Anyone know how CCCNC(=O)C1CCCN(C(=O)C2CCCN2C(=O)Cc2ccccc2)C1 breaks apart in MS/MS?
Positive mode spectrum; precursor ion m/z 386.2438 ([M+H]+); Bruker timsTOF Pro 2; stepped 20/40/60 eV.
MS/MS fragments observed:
70.0659   28 "C4H8N+"
84.0810   2 "C5H10N+"
91.0548   18 "C7H7+"
153.1399   3 "C9H17N2+"
171.1500   42 "C9H19N2O+"
188.1080   100 "C12H14NO+"
216.1027   88 "C13H14NO2+"
386.2444   13 "C22H32N3O3+"
